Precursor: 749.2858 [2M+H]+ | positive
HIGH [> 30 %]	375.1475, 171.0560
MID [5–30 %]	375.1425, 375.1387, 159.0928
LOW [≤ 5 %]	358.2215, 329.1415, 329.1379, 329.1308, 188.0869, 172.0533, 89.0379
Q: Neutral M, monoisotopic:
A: 374.1379
Q: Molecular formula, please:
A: C21H18N4O3
Q: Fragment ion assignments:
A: 329.1415 C20H17N4O+; 171.0560 C10H7N2O+; 159.0928 C10H11N2+
Q: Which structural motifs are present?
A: carboxylic acid; amide; benzene ring; indole; pyrazole
Q: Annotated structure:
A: O=C(NC(Cc1c[nH]c2ccccc12)C(=O)O)c1ccc(-n2cccn2)cc1
Q: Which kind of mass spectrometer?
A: Bruker timsTOF Pro 2
Q: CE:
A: 20/40/60 eV combined
Q: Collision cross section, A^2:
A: 270.0
